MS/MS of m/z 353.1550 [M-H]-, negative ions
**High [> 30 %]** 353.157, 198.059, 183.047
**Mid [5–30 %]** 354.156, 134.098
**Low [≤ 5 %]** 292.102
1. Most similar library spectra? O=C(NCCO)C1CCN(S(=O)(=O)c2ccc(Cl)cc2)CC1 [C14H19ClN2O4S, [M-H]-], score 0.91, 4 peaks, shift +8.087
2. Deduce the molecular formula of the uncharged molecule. C17H26N2O4S
3. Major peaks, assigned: 198.059 C9H12NO2S-
4. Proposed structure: CC(C)c1ccc(S(=O)(=O)N2CCC(C(=O)NCCO)CC2)cc1
5. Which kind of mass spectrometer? Bruker timsTOF Pro 2
6. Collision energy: 20/40/60 eV combined
7. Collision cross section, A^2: 182.5
